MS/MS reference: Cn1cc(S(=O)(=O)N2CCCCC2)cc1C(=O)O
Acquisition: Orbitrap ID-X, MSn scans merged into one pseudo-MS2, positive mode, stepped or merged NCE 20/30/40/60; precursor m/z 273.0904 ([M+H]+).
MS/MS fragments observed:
  140.0341 : 100
  188.0011 : 47 C6H6NO4S+
  42.0338 : 24 C2H4N+
  273.0902 : 19 C11H17N2O4S+
  124.0392 : 15 C6H6NO2+
  84.0805 : 13 C5H10N+
  78.0337 : 9 C5H4N+
  79.0415 : 9 C5H5N+
